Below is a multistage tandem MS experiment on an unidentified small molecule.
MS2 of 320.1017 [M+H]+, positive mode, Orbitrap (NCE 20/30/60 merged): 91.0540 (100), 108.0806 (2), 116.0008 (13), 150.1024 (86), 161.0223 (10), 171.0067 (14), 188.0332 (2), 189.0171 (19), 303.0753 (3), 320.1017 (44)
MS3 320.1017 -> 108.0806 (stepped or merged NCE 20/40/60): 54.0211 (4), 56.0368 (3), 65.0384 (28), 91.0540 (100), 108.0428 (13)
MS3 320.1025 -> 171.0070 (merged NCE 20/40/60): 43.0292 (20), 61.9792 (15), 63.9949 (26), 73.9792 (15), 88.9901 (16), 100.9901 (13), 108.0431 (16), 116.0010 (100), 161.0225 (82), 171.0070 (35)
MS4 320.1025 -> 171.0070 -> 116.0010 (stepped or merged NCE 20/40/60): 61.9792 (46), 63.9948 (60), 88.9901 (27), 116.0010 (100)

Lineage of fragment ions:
C13H15ClN7O+ -(C8H11N3)-> C5H4ClN4O+ -(C2HNO)-> C3H3ClN3+
{"formula": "C13H14ClN7O", "class": "Pyrazines", "name": "Benzamil", "smiles": "NC(=NCc1ccccc1)NC(=O)c1nc(Cl)c(N)nc1N"}
